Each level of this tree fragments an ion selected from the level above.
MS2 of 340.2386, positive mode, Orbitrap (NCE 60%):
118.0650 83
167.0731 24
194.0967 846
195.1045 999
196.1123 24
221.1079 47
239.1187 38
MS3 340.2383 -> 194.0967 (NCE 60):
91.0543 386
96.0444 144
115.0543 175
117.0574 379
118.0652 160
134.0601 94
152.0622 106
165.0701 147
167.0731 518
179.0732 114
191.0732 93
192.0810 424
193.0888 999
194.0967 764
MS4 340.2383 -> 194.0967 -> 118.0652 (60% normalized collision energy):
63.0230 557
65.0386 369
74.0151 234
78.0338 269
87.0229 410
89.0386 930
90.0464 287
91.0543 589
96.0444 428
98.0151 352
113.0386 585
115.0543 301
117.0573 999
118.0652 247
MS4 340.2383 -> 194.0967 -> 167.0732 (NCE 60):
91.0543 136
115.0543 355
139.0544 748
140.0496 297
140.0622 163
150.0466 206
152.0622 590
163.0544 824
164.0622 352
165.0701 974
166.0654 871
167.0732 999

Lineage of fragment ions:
C21H30N3O+ -(C7H18N2O)-> C14H12N+ -(C6H4)-> C8H8N+
C21H30N3O+ -(C7H18N2O)-> C14H12N+ -(C2H3)-> C12H9N+
What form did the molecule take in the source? [M+H]+
Neutral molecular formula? C21H29N3O
Compound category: Pheniramines
Structure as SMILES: CC(C)N(CCC(C(N)=O)(c1ccccc1)c1ccccn1)C(C)C
Chemical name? disopyramide
